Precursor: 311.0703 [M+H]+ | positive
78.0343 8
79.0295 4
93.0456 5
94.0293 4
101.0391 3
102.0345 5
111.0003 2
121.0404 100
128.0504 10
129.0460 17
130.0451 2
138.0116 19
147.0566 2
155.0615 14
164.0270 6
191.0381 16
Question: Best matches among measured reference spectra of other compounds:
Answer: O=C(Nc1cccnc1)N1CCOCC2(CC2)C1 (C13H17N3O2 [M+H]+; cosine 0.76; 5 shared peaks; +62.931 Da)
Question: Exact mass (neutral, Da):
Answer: 310.0621
Question: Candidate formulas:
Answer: C12H12FN4O3P (-0.3 ppm), C13H20ClFOS2 (+0.7 ppm), C10H16Cl2F4N2 (+1.2 ppm), C16H11ClN4O (+2.9 ppm), C11H11FN6O2S (-5.8 ppm); 75 CHNOPSFCl formulas within 10 ppm
Question: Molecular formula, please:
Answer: C16H11ClN4O
Question: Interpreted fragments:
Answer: 191.0381 C10H8ClN2+; 121.0404 C6H5N2O+; 93.0456 C5H5N2+; 79.0295 C4H3N2+; 78.0343 C5H4N+
Question: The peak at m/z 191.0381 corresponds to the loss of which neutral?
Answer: C6H4N2O
Question: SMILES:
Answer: n1cccc(NC(=O)c2ccnc(-c3ccc(Cl)cc3)n2)c1
Question: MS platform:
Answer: Bruker timsTOF Pro 2
Question: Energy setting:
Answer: 60 eV
Question: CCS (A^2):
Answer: 179.5
